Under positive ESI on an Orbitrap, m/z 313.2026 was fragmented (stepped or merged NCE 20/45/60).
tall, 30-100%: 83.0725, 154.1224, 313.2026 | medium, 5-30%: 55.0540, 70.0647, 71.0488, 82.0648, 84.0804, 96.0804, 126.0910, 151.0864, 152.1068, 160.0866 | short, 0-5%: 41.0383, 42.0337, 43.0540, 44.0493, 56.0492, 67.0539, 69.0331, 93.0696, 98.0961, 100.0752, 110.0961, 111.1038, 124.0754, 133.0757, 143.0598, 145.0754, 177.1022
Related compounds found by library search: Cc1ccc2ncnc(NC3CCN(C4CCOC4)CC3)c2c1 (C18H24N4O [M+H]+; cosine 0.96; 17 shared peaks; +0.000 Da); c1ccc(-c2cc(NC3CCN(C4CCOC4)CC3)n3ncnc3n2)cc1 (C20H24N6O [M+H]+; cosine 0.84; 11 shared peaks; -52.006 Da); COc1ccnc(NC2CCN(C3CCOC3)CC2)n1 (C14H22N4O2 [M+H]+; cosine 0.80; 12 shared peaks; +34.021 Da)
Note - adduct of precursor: [M+NH4]+
What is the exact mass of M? 295.1685
Determine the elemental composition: C18H21N3O
Any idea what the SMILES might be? CCc1[nH]ccc1C(=O)N1CCN(C2CC2)c2ccccc21
